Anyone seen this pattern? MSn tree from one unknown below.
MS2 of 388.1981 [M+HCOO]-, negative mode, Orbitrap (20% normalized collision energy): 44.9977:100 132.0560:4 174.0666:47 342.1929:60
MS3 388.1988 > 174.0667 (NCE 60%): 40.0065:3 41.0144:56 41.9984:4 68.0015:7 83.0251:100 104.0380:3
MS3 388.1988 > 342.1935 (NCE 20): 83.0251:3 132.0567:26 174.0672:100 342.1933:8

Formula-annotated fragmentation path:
C19H26N5O4- -(C10H18N2O3)-> C9H8N3O-
C19H26N5O4- -(CH2O2)-> C18H24N5O2-
Q: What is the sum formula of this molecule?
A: C18H25N5O2
Q: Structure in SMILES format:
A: Cc1nc(-c2cccc(NC(=O)NCCC3CCN(C)CC3)c2)no1
